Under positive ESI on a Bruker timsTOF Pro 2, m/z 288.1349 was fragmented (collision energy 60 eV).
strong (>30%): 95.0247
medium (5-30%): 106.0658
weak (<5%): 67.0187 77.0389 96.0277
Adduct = [M+H]+
Formula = C15H17N3O3
Precursor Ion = C15H18N3O3+
Diagnostic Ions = 77.0389 = phenyl
Groups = ester, amide, methoxy, benzene ring, pyrazole
Smiles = C(=O)(OC)C(C)Cc1ccc(NC(=O)c2cc[nH]n2)cc1
